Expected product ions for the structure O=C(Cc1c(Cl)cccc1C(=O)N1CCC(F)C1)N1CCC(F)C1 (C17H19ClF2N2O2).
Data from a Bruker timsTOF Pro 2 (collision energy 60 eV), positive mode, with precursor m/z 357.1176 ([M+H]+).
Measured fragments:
strong (>30%): 123.0000 125.0157 153.0106 180.0216 240.0591
medium (5-30%): 150.9950 178.9898 220.0528
